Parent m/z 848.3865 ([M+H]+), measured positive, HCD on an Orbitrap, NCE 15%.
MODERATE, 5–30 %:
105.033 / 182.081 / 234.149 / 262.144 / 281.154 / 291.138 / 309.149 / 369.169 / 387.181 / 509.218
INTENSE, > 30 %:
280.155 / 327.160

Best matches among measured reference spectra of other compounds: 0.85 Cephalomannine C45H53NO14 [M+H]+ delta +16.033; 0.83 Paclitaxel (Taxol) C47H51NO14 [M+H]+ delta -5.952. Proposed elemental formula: C46H57NO14. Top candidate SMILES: CCCCCC(=O)NC(c1ccccc1)C(O)C(=O)OC1CC2(O)C(OC(=O)c3ccccc3)C3C4(OC(C)=O)COC4CC(O)C3(C)C(=O)C(OC(C)=O)C(=C1C)C2(C)C. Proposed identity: Taxol C. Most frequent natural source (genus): Taxus.
